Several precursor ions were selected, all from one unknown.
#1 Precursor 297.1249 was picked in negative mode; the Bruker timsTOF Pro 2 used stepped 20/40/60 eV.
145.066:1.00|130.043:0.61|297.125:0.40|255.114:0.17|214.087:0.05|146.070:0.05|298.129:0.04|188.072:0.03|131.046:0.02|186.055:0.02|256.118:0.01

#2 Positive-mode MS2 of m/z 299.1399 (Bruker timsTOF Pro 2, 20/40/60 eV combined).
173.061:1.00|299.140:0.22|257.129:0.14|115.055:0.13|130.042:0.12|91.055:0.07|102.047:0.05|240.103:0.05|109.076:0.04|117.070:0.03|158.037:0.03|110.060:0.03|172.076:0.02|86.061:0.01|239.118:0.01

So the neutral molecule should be 298.1322 from 297.1249 as [M-H]-, 298.1326 from 299.1399 as [M+H]+.
FORMULA	C17H18N2O3
FRAGMENTS	from the [M-H]- precursor, 255.114 C15H15N2O2-; 145.066 C10H9O-; 130.043 C9H6O-
SMILES	CCc1ccc2occ(C(=O)NCc3oc(C)nc3C)c2c1
